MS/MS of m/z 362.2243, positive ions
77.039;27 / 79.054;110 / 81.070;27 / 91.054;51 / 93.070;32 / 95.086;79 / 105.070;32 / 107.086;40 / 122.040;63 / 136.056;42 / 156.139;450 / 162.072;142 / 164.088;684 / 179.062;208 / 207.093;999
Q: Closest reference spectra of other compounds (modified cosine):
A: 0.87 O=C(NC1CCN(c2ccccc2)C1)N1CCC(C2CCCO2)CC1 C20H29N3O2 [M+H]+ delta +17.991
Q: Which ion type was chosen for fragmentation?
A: [M+H]+
Q: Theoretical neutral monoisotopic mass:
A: 361.2166
Q: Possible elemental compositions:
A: C12H30ClF2N7O (+0.5 ppm), C20H28FN3O2 (+1.3 ppm), C15H29ClFN7 (+3.7 ppm); 30 CHNOPSFCl formulas within 10 ppm
Q: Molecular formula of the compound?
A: C20H28FN3O2
Q: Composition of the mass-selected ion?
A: C20H29FN3O2+
Q: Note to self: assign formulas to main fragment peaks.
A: 207.093 C11H12FN2O+; 179.062 C9H8FN2O+; 164.088 C10H11FN+; 162.072 C10H9FN+; 156.139 C9H18NO+; 122.040 C7H5FN+; 95.086 C7H11+; 79.054 C6H7+
Q: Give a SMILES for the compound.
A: C1CCC1C1(COC)CN(C(=O)NC2CCN(c3ccc(F)cc3)C2)C1
Q: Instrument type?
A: Bruker timsTOF Pro 2
Q: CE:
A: 40 eV
Q: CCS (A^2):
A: 192.7
